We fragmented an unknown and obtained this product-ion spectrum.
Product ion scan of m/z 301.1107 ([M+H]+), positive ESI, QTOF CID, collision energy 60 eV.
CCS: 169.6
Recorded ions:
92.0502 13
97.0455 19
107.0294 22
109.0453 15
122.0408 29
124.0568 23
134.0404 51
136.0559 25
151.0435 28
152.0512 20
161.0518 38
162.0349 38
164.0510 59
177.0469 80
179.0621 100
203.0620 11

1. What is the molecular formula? C15H13FN4O2
2. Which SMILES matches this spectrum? Cc1cc2c(=O)n(Cc3noc(C4CC4)n3)cnc2cc1F
